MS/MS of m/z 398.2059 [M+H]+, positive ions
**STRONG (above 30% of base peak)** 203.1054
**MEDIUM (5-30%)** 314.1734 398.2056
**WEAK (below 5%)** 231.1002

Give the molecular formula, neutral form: C20H26F3N3O2
Major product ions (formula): 314.1734 C17H23F3NO+, 203.1054 C11H14F3+
Neutral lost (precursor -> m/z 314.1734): C3H4N2O
Putative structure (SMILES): Cc1noc(C2CCCCN2C(=O)C23CC4CC(C2)CC(C(F)(F)F)(C4)C3)n1
Instrument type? Bruker timsTOF Pro 2
Which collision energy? 20 eV
Collision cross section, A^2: 188.2
